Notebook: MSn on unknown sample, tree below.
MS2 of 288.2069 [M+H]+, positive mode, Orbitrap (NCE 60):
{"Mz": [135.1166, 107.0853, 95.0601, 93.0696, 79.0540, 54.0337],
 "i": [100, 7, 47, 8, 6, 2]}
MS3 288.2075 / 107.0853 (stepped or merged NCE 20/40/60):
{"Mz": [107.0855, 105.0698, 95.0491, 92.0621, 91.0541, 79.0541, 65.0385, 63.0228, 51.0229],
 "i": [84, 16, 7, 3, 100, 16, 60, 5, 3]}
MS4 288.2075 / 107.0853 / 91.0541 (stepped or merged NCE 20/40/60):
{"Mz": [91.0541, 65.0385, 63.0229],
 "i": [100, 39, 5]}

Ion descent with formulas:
C17H26N3O+, minus C9H15N3O gives C8H11+, minus CH4 gives C7H7+
Best-fit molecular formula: C17H25N3O
What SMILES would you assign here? CN(Cc1nccn1C)C(=O)C12CC3CC(CC(C3)C1)C2
